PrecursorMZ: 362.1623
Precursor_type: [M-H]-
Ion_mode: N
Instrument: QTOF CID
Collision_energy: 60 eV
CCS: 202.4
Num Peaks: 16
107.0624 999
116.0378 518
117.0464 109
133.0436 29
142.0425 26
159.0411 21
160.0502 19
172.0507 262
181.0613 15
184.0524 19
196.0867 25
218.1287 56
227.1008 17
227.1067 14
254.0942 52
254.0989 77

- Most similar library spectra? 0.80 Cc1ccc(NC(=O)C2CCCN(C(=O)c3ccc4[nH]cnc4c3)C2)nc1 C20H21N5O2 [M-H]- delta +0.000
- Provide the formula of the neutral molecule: C20H21N5O2
- Top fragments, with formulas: 172.0507 C9H6N3O-, 116.0378 C7H4N2-, 107.0624 C6H7N2-
- Can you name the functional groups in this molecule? amide, benzene ring, pyridine, piperidine, imidazole
- Can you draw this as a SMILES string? c1cc(C)cnc1NC(=O)C1CCN(C(=O)c2ccc3[nH]cnc3c2)CC1
